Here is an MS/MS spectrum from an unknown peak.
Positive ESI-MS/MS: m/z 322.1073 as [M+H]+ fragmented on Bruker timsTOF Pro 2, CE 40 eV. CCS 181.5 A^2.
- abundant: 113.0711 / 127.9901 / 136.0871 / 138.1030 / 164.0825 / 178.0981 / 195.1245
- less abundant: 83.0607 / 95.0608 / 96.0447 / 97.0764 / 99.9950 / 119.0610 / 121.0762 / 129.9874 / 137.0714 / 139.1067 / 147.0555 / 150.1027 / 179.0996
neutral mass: 321.0993
formula: C14H16ClN5O2
rdbe: 9
smiles: CN1C(=O)CC(NC(=O)c2cc(Cl)c[nH]2)C1c1ccnn1C
name: 4-chloro-N-[(2R,3R)-1-methyl-2-(1-methyl-1H-pyrazol-5-yl)-5-oxopyrrolidin-3-yl]-1H-pyrrole-2-carboxamide
